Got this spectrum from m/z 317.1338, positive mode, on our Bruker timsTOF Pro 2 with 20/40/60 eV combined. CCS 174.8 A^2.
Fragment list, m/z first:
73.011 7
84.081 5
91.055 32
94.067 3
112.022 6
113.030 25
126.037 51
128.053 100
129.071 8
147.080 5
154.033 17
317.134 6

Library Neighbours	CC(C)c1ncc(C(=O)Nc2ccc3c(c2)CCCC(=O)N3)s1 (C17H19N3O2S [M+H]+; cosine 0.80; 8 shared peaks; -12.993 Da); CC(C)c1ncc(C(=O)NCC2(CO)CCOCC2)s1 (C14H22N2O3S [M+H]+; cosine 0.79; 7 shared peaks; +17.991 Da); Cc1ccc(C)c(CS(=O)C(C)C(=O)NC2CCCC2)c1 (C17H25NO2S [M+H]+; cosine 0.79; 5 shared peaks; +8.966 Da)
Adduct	[M+H-CH3OH]+
Formula	C18H24N2O3S
Precursor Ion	C17H21N2O2S+
Fragments	128.053 C6H10NS+; 126.037 C6H8NS+; 91.055 C7H7+
Diagnostic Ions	91.055 = benzyl/tropylium
Smiles	COC(C)c1nc(C)c(C(=O)NC(C)C(O)Cc2ccccc2)s1
